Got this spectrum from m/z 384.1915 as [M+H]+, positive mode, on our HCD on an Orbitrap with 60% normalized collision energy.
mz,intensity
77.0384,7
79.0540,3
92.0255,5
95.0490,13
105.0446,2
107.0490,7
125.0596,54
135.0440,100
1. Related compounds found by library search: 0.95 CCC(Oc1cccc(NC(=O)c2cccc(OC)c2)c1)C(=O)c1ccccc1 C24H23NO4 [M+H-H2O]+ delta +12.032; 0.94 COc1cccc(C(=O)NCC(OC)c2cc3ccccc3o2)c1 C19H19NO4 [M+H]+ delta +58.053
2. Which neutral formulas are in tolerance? C21H25N3O4 (-0.7 ppm), C14H25N9O2S (-2.5 ppm), C15H31Cl2N5O2 (-3.3 ppm), C22H21N7 (-4.2 ppm), C17H32F2NO2PS (-4.5 ppm); 35 CHNOPSFCl formulas within 5 ppm
3. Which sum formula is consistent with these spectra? C21H25N3O4
4. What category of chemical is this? Benzene and substituted derivatives / Anilides
5. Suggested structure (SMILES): COC(=O)c1ccc(N2CCN(C)CC2)c(NC(=O)c2cccc(OC)c2)c1
6. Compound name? Methyl 3-)(3-methoxybenzoyl)amino(-4-(4-methylpiperazin-1-yl)benzoate
